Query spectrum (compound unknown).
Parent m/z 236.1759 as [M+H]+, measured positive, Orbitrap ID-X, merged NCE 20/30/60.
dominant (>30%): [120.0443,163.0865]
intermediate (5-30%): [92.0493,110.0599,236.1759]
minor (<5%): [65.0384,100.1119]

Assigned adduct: [M+H]+. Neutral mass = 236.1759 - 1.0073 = 235.1686 Da.
2 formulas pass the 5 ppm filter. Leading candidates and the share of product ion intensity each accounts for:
C13H21N3O +0.7 ppm, 100%
C10H22FN3O2 -4.2 ppm, 1%
Best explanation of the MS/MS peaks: C13H21N3O (+0.7 ppm, RDBE 5).
Taking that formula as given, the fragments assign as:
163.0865 C9H11N2O+, loss of diethylamine (C4H11N)
120.0443 C7H6NO+, loss of C6H16N2
110.0599 C6H8NO+, loss of C7H14N2
92.0493 C6H6N+, loss of C7H16N2O
65.0384 C5H5+, loss of C8H17N3O
Substructure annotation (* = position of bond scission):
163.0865 *CCNC(=O)c1ccc(N)cc1
120.0443 *C(=O)c1ccc(N)cc1
92.0493 *c1ccc(N)cc1
Compound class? Benzenoids > Benzene and substituted derivatives > Benzoic acids and derivatives
Identity: Procainamide, C13H21N3O, structure N(CCN(CC)CC)C(=O)c1ccc(N)cc1.
